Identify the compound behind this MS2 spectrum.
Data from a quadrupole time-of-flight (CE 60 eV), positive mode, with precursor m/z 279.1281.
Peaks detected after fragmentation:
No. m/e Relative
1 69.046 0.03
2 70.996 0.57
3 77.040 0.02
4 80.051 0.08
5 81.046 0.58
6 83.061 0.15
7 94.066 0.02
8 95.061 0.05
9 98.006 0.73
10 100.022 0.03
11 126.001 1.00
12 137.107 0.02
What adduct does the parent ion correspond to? [M+H]+
Q: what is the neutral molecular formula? C13H18N4OS
Please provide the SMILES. Cc1ncsc1C(=O)NCc1nccn1CC(C)C
